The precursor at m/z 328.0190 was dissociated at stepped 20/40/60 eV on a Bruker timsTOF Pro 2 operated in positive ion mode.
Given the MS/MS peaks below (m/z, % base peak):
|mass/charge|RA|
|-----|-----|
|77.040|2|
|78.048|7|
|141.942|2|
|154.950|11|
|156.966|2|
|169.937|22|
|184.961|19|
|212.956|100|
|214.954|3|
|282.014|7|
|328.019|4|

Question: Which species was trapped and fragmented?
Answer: [M+H]+
Question: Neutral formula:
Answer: C13H14BrNO4
Question: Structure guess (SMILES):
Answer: COc1ccc(Br)c(C(=O)N2CCCC2C(=O)O)c1
